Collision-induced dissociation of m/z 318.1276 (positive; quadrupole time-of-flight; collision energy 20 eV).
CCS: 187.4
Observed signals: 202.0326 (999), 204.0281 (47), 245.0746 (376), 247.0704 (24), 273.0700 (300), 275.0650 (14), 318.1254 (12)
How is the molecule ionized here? [M+H]+
Which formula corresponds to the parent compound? C16H19N3O2S
Predicted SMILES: CCNC(=O)C(C)NC(=O)c1ccc(-c2nc(C)cs2)cc1
